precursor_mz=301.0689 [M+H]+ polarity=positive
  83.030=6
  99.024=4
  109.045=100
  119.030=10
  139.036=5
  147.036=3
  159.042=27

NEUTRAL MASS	300.0609
FORMULA	C14H11F3O4
PRECURSOR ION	C14H12F3O4+
GROUPS	alcohol, benzene ring, trifluoromethyl
SMILES	O=c1cc(CO)occ1OCc1ccccc1C(F)(F)F
INSTRUMENT	Bruker timsTOF Pro 2
COLLISION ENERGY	60 eV
CCS	160.4
